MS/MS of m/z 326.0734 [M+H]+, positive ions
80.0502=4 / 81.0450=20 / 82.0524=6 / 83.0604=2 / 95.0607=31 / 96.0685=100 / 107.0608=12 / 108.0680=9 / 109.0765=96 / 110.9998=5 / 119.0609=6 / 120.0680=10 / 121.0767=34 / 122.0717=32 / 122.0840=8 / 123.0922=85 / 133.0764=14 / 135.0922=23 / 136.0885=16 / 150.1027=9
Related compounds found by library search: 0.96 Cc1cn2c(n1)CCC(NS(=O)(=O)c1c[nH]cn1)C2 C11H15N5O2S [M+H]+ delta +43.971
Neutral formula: C14H16ClN3O2S
Assign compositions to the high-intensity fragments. 123.0922 C7H11N2+; 122.0717 C6H8N3+; 121.0767 C7H9N2+; 109.0765 C6H9N2+; 96.0685 C5H8N2+
What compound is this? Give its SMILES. Cc1cn2c(n1)CCC(NS(=O)(=O)c1ccccc1Cl)C2
Instrument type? Bruker timsTOF Pro 2
Collision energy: 60 eV
Collision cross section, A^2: 171.0
